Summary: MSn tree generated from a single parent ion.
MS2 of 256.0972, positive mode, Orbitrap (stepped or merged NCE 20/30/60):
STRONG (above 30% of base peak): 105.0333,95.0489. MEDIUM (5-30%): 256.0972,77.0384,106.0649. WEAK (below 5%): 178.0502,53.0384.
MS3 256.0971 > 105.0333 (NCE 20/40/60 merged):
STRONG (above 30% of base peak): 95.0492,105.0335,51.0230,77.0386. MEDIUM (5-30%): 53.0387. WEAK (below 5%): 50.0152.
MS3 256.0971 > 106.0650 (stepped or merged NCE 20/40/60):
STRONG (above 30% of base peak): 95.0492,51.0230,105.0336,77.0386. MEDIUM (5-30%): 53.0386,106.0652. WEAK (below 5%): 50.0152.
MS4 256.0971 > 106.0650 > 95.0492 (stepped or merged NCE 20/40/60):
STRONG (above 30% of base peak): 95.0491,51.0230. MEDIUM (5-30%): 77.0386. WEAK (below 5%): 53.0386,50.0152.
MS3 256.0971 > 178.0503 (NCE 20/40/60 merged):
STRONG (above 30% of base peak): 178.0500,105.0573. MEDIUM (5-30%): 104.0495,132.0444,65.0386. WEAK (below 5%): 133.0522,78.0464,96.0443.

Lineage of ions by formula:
C15H14NO3+ -(C8H9NO2)-> C7H5O+
C15H14NO3+ -(C8H6O3)-> C7H8N+
C15H14NO3+ -(C6H6)-> C9H8NO3+
Which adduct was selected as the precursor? [M+H]+
Which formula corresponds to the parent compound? C15H13NO3
Assign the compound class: Carbonyl compounds
Name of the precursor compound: Ketorolac
Connectivity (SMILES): C1Cn2c(C(=O)c3ccccc3)ccc2C1C(=O)O
